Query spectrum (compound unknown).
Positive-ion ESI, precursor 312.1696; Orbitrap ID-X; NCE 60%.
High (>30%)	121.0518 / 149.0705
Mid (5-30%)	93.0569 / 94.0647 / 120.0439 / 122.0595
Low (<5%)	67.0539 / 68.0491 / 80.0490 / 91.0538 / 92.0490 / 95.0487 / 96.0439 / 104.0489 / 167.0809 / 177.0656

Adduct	[M+H]+
Neutral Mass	311.1634
Precursor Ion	C18H22N3O2+
Fragments	149.0705 C8H9N2O+; 121.0518 C7H7NO+; 120.0439 C7H6NO+; 91.0538 C7H7+
Diagnostic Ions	91.0538 = benzyl/tropylium
Formula	C18H21N3O2
Rdbe	10
Groups	amide; benzene ring
Smiles	O=C(Cn1nc(C2CC2)ccc1=O)NCCCc1ccccc1
